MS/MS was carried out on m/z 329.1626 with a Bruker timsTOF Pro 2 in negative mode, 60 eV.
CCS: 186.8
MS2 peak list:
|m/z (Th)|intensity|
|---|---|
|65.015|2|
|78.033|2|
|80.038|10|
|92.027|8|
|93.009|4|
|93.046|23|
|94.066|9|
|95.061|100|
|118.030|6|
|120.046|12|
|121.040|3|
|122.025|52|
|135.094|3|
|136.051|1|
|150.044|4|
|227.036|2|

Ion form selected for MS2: [M-H]-. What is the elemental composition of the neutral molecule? C17H22N4O3. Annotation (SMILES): CCc1c(C(=O)NCc2ccc([N+](=O)[O-])cc2)cnn1C(C)(C)C. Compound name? 1-tert-butyl-5-ethyl-N-[(4-nitrophenyl)methyl]-1H-pyrazole-4-carboxamide.
